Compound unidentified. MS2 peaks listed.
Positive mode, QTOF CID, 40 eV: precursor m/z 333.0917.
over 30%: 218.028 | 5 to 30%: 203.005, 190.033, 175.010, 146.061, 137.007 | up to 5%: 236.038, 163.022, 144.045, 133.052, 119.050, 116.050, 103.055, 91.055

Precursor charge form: [M+H]+. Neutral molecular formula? C16H16N2O4S. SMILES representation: COc1ccccc1-c1nc(C(=O)N2CCC(C(=O)O)C2)cs1.
